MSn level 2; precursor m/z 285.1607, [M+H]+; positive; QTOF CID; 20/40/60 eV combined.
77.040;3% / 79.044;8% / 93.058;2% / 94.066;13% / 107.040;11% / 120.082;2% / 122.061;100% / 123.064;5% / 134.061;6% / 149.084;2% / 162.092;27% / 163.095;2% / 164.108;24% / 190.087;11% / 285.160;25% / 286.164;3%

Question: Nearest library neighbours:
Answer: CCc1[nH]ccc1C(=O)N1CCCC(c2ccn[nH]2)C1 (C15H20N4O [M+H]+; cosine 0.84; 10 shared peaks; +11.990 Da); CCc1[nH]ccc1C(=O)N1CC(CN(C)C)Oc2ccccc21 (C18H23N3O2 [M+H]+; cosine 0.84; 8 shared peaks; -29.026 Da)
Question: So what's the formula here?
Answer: C17H20N2O2
Question: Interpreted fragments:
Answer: 190.087 C11H12NO2+; 164.108 C10H14NO+; 162.092 C10H12NO+; 134.061 C8H8NO+; 122.061 C7H8NO+; 94.066 C6H8N+; 79.044 C5H5N+
Question: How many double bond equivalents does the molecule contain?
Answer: 9
Question: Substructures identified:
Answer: amide; benzene ring
Question: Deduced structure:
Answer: CCc1[nH]ccc1C(=O)N1CC(C)Oc2cc(C)ccc21
